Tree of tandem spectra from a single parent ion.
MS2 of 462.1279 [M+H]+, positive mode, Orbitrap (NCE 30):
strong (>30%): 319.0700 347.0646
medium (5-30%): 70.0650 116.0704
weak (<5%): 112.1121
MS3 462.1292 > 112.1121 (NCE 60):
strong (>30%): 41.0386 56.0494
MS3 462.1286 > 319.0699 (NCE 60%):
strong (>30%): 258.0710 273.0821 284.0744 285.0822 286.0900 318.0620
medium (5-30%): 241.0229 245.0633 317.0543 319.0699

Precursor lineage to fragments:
C25H21FN3O3S+ -(C6H9NO3)-> C19H12FN2S+
Formula	C25H20FN3O3S
Smiles	N#Cc1c(-c2ccc(F)cc2)cc(-c2ccccc2)nc1SCC(=O)N1CCCC1C(=O)O
